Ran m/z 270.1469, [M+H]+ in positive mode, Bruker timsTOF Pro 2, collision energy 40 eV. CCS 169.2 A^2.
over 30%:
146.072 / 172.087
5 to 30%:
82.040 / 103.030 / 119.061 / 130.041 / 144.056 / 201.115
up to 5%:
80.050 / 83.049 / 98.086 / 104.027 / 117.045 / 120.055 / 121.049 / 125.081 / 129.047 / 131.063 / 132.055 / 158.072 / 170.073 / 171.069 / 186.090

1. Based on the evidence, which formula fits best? C13H15N7
2. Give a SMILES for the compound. N#Cc1ccnc(N2CCN(Cc3nc[nH]n3)CC2)c1
